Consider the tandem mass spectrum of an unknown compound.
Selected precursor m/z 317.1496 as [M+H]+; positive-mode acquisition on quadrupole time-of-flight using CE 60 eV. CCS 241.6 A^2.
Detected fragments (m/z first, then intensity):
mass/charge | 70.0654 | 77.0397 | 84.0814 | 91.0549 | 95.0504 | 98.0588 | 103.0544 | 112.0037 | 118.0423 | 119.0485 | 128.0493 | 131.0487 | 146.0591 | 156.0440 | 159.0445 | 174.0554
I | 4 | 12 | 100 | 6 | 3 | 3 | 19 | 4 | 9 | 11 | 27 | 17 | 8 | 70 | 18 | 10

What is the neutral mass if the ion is [M+H]+? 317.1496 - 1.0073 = 316.1423 Da.
47 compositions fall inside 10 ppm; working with C17H20N2O4 (+0.1 ppm; RDBE 9).
Can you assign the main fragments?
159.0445 C10H7O2+, loss of C7H14N2O2
156.0440 C10H6NO+, loss of C7H15NO3
128.0493 C9H6N+, loss of C8H15NO4
103.0544 C8H7+, loss of C9H14N2O4
84.0814 C5H10N+, loss of C12H11NO4
Fragment-to-structure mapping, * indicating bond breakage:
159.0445 *c1oc2ccccc2c1COC
The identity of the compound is COCc1c(C(=O)NC2CCCCNC2=O)oc2ccccc12, formula C17H20N2O4.
Isomers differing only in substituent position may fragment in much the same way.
